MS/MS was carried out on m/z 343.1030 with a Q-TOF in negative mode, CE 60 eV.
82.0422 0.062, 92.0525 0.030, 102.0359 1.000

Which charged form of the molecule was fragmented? [M-H]-. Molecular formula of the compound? C17H17FN4OS. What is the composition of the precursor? C17H16FN4OS-. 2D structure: N#Cc1ccc(C(=O)NCC2CC(F)CN2Cc2nccs2)cc1. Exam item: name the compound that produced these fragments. 4-cyano-N-{[(2S,4S)-4-fluoro-1-[(1,3-thiazol-2-yl)methyl]pyrrolidin-2-yl]methyl}benzamide.
